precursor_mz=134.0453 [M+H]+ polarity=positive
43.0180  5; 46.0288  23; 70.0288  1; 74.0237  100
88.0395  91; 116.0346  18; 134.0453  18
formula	C4H7NO4
fragments	88.0395 C3H6NO2+, 74.0237 C2H4NO2+, 46.0288 CH4NO+
class	Carboxylic acids and derivatives / Amino acids, peptides, and analogues
np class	Amino acids and Peptides; Small peptides
name	L-aspartic acid
smiles	NC(CC(=O)O)C(=O)O
reported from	Caenorhabditis elegans, Homo sapiens, Escherichia coli and 20 more
instrument	Orbitrap ID-X
collision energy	NCE 15
